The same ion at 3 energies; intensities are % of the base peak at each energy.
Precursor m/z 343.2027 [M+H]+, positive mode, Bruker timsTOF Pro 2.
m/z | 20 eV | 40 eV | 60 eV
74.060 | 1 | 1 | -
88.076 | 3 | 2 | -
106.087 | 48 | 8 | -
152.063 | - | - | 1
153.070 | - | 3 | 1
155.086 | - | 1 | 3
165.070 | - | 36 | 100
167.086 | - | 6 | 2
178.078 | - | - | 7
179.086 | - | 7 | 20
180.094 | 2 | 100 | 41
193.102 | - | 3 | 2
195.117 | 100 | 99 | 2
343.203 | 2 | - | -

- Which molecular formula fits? C20H26N2O3
- Resolved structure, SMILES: N(C(=O)NCC(O)COC)C(c1cccc(C)c1)c1cccc(C)c1
